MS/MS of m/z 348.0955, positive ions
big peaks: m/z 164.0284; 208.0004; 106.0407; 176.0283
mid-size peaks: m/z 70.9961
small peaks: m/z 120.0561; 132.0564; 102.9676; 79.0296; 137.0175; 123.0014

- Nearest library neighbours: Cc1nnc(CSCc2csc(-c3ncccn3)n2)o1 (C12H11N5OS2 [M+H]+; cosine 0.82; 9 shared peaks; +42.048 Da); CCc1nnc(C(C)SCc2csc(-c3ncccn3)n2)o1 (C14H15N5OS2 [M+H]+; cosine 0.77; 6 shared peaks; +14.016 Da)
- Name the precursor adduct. [M+H]+
- Provide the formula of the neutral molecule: C15H17N5OS2
- What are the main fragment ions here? 208.0004 C8H6N3S2+; 176.0283 C8H6N3S+; 164.0284 C7H6N3S+
- Structure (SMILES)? CC(C)(C)c1nnc(CSCc2csc(-c3ncccn3)n2)o1
- Can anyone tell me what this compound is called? 2-[4-({[(5-tert-butyl-1,3,4-oxadiazol-2-yl)methyl]sulfanyl}methyl)-1,3-thiazol-2-yl]pyrimidine
- Instrument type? Bruker timsTOF Pro 2
- Energy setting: 60 eV
- Collision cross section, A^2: 179.6
